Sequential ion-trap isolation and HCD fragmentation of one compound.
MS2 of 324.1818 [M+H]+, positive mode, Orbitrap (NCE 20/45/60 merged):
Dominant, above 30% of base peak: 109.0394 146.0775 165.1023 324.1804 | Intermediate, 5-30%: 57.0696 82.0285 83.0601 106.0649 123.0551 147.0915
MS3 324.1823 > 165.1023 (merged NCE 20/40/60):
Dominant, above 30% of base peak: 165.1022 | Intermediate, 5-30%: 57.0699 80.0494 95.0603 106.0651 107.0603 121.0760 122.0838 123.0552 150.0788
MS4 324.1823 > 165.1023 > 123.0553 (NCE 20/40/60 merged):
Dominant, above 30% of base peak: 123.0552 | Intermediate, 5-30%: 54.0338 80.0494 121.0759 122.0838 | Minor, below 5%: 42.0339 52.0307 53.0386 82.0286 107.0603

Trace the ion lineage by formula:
C18H22N5O+ -(C9H9N3)-> C9H13N2O+ -(C3H6)-> C6H7N2O+
formula: C18H21N5O
smiles: Cn1cc(C(=O)Nc2cccc(-c3cn[nH]c3)c2)c(C(C)(C)C)n1
